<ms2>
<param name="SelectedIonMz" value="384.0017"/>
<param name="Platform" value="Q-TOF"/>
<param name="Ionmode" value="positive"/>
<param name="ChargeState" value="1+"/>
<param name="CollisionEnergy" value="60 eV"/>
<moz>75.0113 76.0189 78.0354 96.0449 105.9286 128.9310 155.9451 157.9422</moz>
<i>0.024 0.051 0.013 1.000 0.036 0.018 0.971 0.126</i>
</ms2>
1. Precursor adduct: [M+H]+
2. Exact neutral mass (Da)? 382.9939
3. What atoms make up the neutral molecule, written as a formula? C14H14BrN3O3S
4. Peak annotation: 155.9451 C5H3BrN+; 96.0449 C5H6NO+; 76.0189 C5H2N+
5. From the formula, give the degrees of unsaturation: 9
6. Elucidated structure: O=S(=O)(c1cncc(Br)c1)N1CCC(Oc2ccncc2)C1
